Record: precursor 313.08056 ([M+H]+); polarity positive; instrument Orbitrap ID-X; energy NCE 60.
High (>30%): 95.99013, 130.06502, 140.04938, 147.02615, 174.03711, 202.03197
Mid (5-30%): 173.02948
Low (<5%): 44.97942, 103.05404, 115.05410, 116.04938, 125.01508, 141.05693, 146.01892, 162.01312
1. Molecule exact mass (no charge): 312.0733
2. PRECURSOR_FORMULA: C17H14FN2OS+
3. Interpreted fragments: 202.03197 C11H8NOS+, 174.03711 C10H8NS+, 173.02948 C10H7NS+, 95.99013 C4H2NS+
4. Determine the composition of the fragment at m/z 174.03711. C10H8NS+
5. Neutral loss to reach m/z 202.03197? C6H6FN
6. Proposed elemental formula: C17H13FN2OS
7. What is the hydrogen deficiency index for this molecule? 12
8. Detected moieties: amide; aniline nitrogen; benzene ring; thiophene; aryl fluoride
9. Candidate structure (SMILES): Nc1sc(-c2ccccc2)cc1C(=O)Nc1ccc(F)cc1
10. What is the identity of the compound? 2-amino-N-(4-fluorophenyl)-5-phenylthiophene-3-carboxamide
